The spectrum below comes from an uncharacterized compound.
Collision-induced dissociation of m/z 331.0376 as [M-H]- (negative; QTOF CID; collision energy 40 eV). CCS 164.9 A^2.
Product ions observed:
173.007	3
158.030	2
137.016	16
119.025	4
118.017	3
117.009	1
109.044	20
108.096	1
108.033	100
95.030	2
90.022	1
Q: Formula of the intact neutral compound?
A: C13H11F3N2O3S
Q: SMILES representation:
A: O=S(=O)(Cc1cccc(F)c1)Nc1ncccc1OC(F)F
Q: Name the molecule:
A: N-[3-(difluoromethoxy)pyridin-2-yl]-1-(3-fluorophenyl)methanesulfonamide
